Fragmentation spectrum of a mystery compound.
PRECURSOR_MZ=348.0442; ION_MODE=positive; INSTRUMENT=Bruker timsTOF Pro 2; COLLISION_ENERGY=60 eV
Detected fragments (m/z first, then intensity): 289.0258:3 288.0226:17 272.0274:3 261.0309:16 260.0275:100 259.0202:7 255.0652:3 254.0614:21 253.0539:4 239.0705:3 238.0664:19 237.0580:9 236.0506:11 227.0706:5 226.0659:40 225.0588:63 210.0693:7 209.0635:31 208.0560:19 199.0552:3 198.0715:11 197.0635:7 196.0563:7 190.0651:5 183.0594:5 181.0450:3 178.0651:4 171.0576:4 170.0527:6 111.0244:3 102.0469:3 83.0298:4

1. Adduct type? [M+H]+
2. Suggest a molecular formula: C17H11ClFNO4
3. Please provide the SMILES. O=C(O)COc1cccc(C=C(Cl)c2nc3cc(F)ccc3o2)c1
4. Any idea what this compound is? 2-{3-[2-chloro-2-(5-fluoro-1,3-benzoxazol-2-yl)ethenyl]phenoxy}acetic acid
